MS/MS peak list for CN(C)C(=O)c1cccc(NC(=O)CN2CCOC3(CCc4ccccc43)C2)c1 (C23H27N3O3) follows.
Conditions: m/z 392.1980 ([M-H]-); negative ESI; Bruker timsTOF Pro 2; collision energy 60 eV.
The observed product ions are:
```
peak_mz=163.088, i=999, ion=C9H11N2O-
peak_mz=203.083, i=388, ion=C11H11N2O2-
peak_mz=135.092, i=88, ion=C8H11N2-
peak_mz=161.072, i=76, ion=C9H9N2O-
peak_mz=92.051, i=70, ion=C6H6N-
peak_mz=91.043, i=54, ion=C6H5N-
peak_mz=105.059, i=54, ion=C7H7N-
peak_mz=148.064, i=47, ion=C8H8N2O-
peak_mz=146.048, i=38, ion=C8H6N2O-
peak_mz=120.044, i=38, ion=C7H6NO-
peak_mz=131.037, i=38, ion=C8H5NO-
peak_mz=115.055, i=32, ion=C9H7-
peak_mz=133.077, i=26, ion=C8H9N2-
```
